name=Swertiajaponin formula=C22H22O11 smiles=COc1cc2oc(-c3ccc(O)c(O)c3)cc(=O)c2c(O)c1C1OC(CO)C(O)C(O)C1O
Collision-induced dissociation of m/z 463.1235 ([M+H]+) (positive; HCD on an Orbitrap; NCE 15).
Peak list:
[mz:313.071 int:51, mz:343.081 int:67, mz:367.081 int:88, mz:397.091 int:92, mz:409.091 int:36, mz:427.102 int:66, mz:445.112 int:100, mz:463.122 int:37]
